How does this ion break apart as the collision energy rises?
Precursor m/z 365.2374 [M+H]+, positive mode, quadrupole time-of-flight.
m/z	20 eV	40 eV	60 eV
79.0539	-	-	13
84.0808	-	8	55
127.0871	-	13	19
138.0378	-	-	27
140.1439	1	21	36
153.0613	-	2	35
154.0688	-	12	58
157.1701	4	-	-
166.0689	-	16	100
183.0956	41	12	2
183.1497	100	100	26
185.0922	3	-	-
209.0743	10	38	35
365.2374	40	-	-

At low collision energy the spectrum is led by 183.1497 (C10H19N2O+); at high energy, 166.0689 (C9H12NS+) takes over.
FRAGMENTS: 209.0743 C10H13N2OS+; 183.1497 C10H19N2O+; 183.0956 C9H15N2S+; 166.0689 C9H12NS+; 154.0688 C8H12NS+; 153.0613 C8H11NS+; 140.1439 C9H18N+; 138.0378 C7H8NS+
FORMULA: C19H32N4OS
SMILES: CC(C)CN1CCC(NC(=O)NCCc2nc3c(s2)CCCC3)CC1
